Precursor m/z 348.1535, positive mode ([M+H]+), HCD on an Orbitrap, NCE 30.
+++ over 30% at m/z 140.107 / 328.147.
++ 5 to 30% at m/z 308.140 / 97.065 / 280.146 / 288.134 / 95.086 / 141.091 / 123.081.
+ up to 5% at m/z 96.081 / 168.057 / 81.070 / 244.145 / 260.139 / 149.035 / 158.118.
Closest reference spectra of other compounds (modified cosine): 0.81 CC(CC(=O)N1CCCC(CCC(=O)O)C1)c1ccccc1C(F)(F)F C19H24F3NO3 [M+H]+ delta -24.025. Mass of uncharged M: 347.1457. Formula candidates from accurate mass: C15H20F3N3O3 (+1.6 ppm), C13H17N9O3 (+2.3 ppm), C19H23FNO2P (+3.4 ppm), C12H27ClFN3O3S (+4.8 ppm), C18H19F2N3O2 (+4.9 ppm); 29 CHNOPSFCl formulas within 5 ppm. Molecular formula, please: C15H20F3N3O3. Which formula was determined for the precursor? C15H21F3N3O3+. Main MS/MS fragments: 328.147 C15H20F2N3O3+; 308.140 C15H19FN3O3+; 280.146 C14H19FN3O2+; 140.107 C8H14NO+; 97.065 C6H9O+. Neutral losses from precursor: FH (hydrogen fluoride) to 328.147. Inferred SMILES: Cn1cc(CC(=O)N2CCCC(CCC(=O)O)C2)c(C(F)(F)F)n1.
